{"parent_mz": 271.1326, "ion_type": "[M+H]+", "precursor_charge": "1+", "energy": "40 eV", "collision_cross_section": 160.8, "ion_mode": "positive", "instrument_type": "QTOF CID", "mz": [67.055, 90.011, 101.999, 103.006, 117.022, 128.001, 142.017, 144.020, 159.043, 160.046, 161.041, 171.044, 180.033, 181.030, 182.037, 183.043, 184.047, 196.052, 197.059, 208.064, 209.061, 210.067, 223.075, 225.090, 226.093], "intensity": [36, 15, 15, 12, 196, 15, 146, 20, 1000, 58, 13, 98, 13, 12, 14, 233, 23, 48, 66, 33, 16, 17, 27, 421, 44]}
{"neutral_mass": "270.1247", "precursor_ion": "C12H20ClN4O+", "fragments": "225.090 C10H14ClN4+, 183.043 C7H8ClN4+, 171.044 C6H8ClN4+, 159.043 C5H8ClN4+, 142.017 C5H5ClN3+", "neutral_losses": "C2H6O (ethanol) to 225.090", "formula": "C12H19ClN4O", "rdbe": "5", "groups": "pyrimidine; aryl chloride", "smiles": "CCOC1CCCC1Nc1ncc(Cl)c(NC)n1"}
